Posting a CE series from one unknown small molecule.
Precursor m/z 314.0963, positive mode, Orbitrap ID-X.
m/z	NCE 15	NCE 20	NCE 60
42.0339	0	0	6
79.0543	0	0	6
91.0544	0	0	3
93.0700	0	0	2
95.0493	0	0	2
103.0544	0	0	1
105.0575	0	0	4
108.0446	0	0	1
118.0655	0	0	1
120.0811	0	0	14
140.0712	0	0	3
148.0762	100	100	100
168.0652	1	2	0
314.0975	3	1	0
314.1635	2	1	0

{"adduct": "[M+H]+", "fragments": "148.0762 C9H10NO+, 120.0811 C8H10N+", "formula": "C16H15N3O2S", "smiles": "CN(C)c1ccc(C(=O)Nc2cc(-c3cccs3)no2)cc1", "name": "4-(DIMETHYLAMINO)-N-[3-(THIOPHEN-2-YL)-1,2-OXAZOL-5-YL]BENZAMIDE"}
